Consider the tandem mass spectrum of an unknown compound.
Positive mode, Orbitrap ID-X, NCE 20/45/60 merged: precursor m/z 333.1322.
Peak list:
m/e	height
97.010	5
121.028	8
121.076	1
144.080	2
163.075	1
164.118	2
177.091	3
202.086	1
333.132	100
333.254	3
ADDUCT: [M+Na]+
NEUTRAL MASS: 310.1430
PRECURSOR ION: C17H18N4NaO2+
FORMULA: C17H18N4O2
RDBE: 11
GROUPS: amide, benzene ring, indole
SMILES: Cn1cc(CC(=O)NCCn2ncccc2=O)c2ccccc21
